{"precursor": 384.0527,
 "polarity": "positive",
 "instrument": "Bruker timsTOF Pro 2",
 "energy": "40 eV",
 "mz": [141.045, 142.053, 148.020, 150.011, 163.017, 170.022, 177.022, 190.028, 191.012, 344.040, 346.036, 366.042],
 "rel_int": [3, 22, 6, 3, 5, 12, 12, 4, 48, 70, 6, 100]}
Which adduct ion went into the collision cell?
[M+H]+
Determine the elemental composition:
C17H10ClF4N3O
Detected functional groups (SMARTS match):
amide, benzene ring, pyrazole, trifluoromethyl, aryl fluoride, aryl chloride
Can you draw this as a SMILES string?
c1(-n2ccc(NC(=O)c3ccc(F)cc3C(F)(F)F)n2)ccccc1Cl
